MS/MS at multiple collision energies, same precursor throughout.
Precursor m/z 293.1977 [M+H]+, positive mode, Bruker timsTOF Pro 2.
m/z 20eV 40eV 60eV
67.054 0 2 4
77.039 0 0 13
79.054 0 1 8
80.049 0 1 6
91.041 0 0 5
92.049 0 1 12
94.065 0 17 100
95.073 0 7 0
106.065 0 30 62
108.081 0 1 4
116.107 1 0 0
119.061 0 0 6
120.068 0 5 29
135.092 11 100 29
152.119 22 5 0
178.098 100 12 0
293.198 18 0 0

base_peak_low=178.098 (C9H12N3O+); base_peak_high=94.065 (C6H8N+)
Q: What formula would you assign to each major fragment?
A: 178.098 C9H12N3O+, 152.119 C8H14N3+, 135.092 C8H11N2+, 120.068 C7H8N2+, 106.065 C7H8N+, 94.065 C6H8N+, 92.049 C6H6N+, 77.039 C6H5+
Q: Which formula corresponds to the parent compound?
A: C15H24N4O2
Q: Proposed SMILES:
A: COCC(NC(=O)NCc1cccc(N(C)C)n1)C1CC1
